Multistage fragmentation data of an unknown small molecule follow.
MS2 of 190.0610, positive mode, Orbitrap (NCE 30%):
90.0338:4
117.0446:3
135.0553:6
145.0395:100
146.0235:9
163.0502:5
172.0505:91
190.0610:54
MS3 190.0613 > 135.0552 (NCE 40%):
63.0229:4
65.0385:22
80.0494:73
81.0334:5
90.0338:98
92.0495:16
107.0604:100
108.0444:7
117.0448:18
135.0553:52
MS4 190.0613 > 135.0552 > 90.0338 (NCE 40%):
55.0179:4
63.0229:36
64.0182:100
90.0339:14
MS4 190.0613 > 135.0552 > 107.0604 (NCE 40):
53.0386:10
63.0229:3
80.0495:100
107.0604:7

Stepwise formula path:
C9H8N3O2+ -(C2HNO)-> C7H7N2O+ -(CH3NO)-> C6H4N+
C9H8N3O2+ -(C2HNO)-> C7H7N2O+ -(CO)-> C6H7N2+
State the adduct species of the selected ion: [M+H]+. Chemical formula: C9H7N3O2. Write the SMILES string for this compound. O=C(O)c1ccccc1-n1cncn1.
